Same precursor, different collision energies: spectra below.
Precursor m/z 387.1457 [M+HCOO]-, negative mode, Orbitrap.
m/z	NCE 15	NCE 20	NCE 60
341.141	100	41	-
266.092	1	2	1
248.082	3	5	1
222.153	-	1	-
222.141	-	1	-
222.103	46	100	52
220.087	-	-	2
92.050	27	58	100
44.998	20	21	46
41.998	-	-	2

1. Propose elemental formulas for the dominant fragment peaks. 341.141 C21H17N4O-, 222.103 C14H12N3-
2. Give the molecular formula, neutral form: C21H18N4O
3. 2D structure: c12cc(C)ccn1cc(-c1cccc(NC(=O)Nc3ccccc3)c1)n2
